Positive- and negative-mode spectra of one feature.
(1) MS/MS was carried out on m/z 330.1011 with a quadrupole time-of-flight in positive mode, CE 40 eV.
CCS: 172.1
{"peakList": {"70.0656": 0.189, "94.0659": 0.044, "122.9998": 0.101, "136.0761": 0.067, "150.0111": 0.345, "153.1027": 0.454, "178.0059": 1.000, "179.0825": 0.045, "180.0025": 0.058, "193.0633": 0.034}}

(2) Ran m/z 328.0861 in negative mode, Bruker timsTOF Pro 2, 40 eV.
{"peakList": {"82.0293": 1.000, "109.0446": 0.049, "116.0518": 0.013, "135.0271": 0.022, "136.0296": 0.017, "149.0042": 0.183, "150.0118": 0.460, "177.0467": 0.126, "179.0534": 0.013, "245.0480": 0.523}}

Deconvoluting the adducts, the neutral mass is 329.0938 from 330.1011 as [M+H]+, 329.0934 from 328.0861 as [M-H]-.
formula	C17H16ClN3O2
fragments	from the [M-H]- precursor, 245.0480 C13H10ClN2O-; 150.0118 C8H5ClN-; 149.0042 C8H4ClN-; 82.0293 C4H4NO-
name	3-chloro-2-[2-(5-methyl-1,2-oxazol-3-yl)pyrrolidine-1-carbonyl]-1H-indole
smiles	Cc1cc(C2CCCN2C(=O)c2[nH]c3ccccc3c2Cl)no1
